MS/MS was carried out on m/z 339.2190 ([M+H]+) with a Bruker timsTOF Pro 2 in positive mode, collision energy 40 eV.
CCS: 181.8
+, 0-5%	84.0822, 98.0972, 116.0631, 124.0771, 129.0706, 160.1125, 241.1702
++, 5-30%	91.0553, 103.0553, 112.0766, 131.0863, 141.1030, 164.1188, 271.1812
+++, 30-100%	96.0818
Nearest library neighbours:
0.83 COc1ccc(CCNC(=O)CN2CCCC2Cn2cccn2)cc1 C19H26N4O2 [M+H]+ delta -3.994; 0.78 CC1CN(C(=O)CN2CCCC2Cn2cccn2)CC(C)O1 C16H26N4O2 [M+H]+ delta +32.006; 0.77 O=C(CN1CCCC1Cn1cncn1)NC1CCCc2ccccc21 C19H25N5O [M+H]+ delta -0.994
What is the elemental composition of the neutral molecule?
C20H26N4O
Output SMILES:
O=C(CN1CCCC1Cn1cccn1)NCC1(c2ccccc2)CC1
State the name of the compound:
N-[(1-phenylcyclopropyl)methyl]-2-{2-[(1H-pyrazol-1-yl)methyl]pyrrolidin-1-yl}acetamide
